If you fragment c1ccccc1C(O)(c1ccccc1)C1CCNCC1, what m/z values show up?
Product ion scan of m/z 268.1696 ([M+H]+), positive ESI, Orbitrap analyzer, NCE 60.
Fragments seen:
>30%: m/z 91.0540 128.0620
5-30%: m/z 44.0494 56.0493 82.0649 103.0541 105.0697 115.0541 117.0698 129.0698 132.0807 143.0855 167.0858
<5%: m/z 130.0651 145.0648 166.0780
